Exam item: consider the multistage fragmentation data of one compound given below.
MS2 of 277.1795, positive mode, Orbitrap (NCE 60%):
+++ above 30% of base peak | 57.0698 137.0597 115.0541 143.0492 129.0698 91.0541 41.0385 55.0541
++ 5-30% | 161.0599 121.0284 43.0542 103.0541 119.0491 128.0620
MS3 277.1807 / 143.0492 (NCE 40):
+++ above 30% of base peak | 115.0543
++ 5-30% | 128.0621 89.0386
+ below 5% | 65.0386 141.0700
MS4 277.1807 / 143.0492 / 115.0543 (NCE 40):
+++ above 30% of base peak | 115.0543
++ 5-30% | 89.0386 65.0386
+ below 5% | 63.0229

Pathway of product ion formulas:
C17H25O3+, minus C7H18O2 gives C10H7O+, minus CO gives C9H7+
Adduct	[M+H]+
Formula	C17H24O3
Smiles	CCCCCCCC(=O)C=Cc1ccc(O)c(OC)c1
